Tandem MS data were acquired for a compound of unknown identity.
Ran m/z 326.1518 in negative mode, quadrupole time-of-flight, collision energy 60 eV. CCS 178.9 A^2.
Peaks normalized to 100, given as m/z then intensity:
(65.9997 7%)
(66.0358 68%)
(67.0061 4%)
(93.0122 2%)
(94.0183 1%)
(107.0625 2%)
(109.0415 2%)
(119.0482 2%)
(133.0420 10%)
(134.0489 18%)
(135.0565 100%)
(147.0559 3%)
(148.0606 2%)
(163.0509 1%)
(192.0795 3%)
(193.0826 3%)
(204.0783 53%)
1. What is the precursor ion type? [M-H]-
2. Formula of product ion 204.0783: C10H10N3O2-
3. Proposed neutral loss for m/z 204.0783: C8H10O
4. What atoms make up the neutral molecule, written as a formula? C18H21N3O3
5. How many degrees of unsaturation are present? 10
6. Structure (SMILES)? COc1ccccc1CCN(C)C(=O)c1cc(=O)[nH]c(C2CC2)n1
